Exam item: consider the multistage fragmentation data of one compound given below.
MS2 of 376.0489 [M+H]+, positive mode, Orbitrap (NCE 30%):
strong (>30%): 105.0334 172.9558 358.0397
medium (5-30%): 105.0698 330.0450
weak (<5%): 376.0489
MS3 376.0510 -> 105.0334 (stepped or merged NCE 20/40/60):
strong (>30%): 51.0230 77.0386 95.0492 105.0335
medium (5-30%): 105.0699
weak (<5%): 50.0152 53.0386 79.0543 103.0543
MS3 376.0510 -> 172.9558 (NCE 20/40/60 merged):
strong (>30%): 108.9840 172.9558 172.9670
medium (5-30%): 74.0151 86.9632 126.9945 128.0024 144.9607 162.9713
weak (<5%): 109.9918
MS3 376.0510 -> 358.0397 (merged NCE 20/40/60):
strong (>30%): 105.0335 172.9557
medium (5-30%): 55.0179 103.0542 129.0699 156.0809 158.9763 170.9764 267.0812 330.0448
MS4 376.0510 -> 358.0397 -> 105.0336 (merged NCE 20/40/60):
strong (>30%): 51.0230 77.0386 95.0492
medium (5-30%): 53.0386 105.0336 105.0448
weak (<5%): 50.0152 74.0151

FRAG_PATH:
C19H16Cl2NO3+ -(H2O)-> C19H14Cl2NO2+
{"formula": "C19H15Cl2NO3", "smiles": "O=C(O)CCCc1nc(-c2ccc(Cl)c(Cl)c2)c(-c2ccccc2)o1"}
